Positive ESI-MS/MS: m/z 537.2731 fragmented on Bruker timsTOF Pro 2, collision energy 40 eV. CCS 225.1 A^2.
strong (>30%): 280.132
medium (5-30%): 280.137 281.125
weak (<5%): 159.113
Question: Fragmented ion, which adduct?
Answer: [2M+Na]+
Question: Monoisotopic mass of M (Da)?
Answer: 257.1416
Question: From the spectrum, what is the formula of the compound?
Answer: C16H19NO2
Question: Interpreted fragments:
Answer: 280.132 C16H19NNaO2+
